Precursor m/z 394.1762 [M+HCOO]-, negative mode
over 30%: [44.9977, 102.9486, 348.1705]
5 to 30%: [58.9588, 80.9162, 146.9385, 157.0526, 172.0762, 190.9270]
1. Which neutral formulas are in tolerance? C11H21F2N9O2 (-1.8 ppm), C10H25F2N5O6 (+2.0 ppm), C14H28FN5S2 (+2.8 ppm), C21H23N3O2 (-2.9 ppm), C13H25ClFN7O (-3.8 ppm); 19 CHNOPSFCl formulas within 5 ppm
2. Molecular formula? C21H23N3O2
3. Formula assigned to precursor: C22H24N3O4-
4. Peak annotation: 348.1705 C21H22N3O2-, 172.0762 C11H10NO-
5. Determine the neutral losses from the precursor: CH2O2 (formic acid from the adduct) to 348.1705
6. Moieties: amide, methoxy, benzene ring, pyridine
7. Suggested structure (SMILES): CCn1cc(-c2ccc(OC)cc2)cc1C(=O)NC(C)c1cccnc1
8. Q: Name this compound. 1-ETHYL-4-(4-METHOXYPHENYL)-N-[1-(PYRIDIN-3-YL)ETHYL]-1H-PYRROLE-2-CARBOXAMIDE
9. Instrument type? Orbitrap ID-X, MSn scans merged into one pseudo-MS2
10. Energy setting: stepped or merged NCE 15/20/40/60
